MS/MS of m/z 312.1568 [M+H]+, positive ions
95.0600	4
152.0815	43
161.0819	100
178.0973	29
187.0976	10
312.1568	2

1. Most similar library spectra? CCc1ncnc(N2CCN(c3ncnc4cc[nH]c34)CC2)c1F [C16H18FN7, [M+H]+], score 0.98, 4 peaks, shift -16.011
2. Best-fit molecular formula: C15H17N7O
3. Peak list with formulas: 187.0976 C10H11N4+, 178.0973 C9H12N3O+, 161.0819 C8H9N4+, 152.0815 C7H10N3O+
4. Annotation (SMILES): COc1ccnc(N2CCN(c3ncnc4[nH]ccc34)CC2)n1
5. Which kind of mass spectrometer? Orbitrap ID-X
6. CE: 45% (normalized)
